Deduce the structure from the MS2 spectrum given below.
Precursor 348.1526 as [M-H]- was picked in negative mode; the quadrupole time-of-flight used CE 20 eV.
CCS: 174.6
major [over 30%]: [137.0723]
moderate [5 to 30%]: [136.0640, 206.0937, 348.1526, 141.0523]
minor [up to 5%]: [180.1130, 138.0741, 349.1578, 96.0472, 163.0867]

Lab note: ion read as [M-H]-, so M = 348.1526 + 1.0073 = 349.1599 Da.
Taking C18H21F2N3O2 from the 51 candidates at 10 ppm (-0.9 ppm error, RDBE 9).
Annotated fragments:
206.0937 C10H12N3O2-, loss of C8H8F2
180.1130 C9H14N3O-, loss of C9H6F2O
141.0523 C8H7F2-, loss of C10H13N3O2
137.0723 C7H9N2O-, loss of C11H11F2NO
136.0640 C7H8N2O-, loss of C11H12F2NO
Hence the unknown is Cc1n[nH]c(C)c1C1COCCN1C(=O)Cc1cccc(C(F)F)c1, corresponding to C18H21F2N3O2.
